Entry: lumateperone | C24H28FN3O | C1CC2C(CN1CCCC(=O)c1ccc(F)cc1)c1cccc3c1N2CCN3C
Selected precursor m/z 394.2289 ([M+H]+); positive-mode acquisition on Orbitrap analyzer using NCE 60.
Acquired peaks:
123.0241 = 1000 (C7H4FO+)
165.0712 = 634 (C10H10FO+)
185.1077 = 68 (C12H13N2+)
186.1153 = 42 (C12H14N2+)
187.1231 = 37 (C12H15N2+)
200.1187 = 33 (C12H14N3+)
201.1256 = 31 (C12H15N3+)
213.1392 = 30
